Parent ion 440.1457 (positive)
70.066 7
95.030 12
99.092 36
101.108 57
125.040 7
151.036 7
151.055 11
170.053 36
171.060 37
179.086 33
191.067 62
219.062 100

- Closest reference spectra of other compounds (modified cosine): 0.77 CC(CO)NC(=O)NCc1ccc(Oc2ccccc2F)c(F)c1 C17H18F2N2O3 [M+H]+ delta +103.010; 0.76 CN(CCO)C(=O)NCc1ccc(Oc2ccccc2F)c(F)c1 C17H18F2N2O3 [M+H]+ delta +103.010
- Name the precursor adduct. [M+H]+
- What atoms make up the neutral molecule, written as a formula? C20H23F2N3O4S
- Identify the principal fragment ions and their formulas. 219.062 C13H9F2O+; 191.067 C12H9F2+; 101.108 C5H13N2+
- Proposed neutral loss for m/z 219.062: C7H15N3O3S
- Double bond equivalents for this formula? 10
- Which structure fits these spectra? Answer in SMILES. CS(=O)(=O)N1CCCN(C(=O)NCc2ccc(Oc3ccccc3F)c(F)c2)CC1
- Name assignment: N-{[3-fluoro-4-(2-fluorophenoxy)phenyl]methyl}-4-methanesulfonyl-1,4-diazepane-1-carboxamide
- Instrument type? Bruker timsTOF Pro 2
- Which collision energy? 60 eV
- Collision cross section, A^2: 198.6
